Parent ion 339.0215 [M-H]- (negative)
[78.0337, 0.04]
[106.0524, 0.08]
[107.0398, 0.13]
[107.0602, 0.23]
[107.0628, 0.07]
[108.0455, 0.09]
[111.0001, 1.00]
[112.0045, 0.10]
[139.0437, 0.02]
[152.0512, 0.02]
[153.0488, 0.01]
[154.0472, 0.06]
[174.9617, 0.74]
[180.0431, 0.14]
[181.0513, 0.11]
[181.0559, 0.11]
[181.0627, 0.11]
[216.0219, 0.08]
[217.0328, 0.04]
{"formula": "C14H13ClN2O4S", "fragments": "217.0328 C12H9O2S-, 174.9617 C6H4ClO2S-, 111.0001 C6H4Cl-, 108.0455 C6H6NO-, 78.0337 C5H4N-", "smiles": "NC(=O)COc1cccc(NS(=O)(=O)c2ccc(Cl)cc2)c1", "name": "2-[3-(4-chlorobenzenesulfonamido)phenoxy]acetamide", "instrument": "Bruker timsTOF Pro 2", "collision_energy": "60 eV", "ccs": "174.7"}
